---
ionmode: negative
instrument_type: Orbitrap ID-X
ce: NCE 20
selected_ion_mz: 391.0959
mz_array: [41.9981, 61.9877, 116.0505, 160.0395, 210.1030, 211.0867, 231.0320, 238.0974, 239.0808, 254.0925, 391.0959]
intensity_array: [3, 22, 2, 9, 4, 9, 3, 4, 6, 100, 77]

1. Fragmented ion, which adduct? [M-H]-
2. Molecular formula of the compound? C21H17ClN4O2
3. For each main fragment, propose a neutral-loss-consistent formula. 211.0867 C13H11N2O-
4. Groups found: amide; benzene ring; indole; pyrrolidine; aryl chloride
5. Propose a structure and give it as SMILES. C1CCC(c2nc(-c3cccc(Cl)c3)no2)N1C(=O)c1cccc2[nH]ccc12
6. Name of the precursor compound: 4-{2-[3-(3-CHLOROPHENYL)-1,2,4-OXADIAZOL-5-YL]PYRROLIDINE-1-CARBONYL}-1H-INDOLE
